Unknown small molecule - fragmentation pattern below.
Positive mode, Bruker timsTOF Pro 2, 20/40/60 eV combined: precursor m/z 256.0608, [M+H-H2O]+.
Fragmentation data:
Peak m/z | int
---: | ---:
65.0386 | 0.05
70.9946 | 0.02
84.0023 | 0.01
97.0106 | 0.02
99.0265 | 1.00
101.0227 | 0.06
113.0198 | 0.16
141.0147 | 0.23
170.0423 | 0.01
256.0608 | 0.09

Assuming [M+H-H2O]+, subtracting the adduct gives 256.0608 + 17.0033 = 273.0641 Da for the neutral.
Formula: C12H13F2NO2S, +2.1 ppm, RDBE 6 (one of 27 candidates at 10 ppm).
Which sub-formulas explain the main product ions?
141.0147 C7H3F2O+, loss of C5H9NS
113.0198 C6H3F2+, loss of C6H9NOS
99.0265 C5H7S+, loss of C7H5F2NO
65.0386 C5H5+, loss of C7H7F2NOS
Putative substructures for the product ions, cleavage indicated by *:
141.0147 *C(=O)c1cccc(F)c1F
113.0198 *c1cccc(F)c1F
99.0265 *CC1(*)CCSC1
The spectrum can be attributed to 2,3-difluoro-N-[(3-hydroxythiolan-3-yl)methyl]benzamide, C12H13F2NO2S, O=C(NCC1(O)CCSC1)c1cccc(F)c1F.
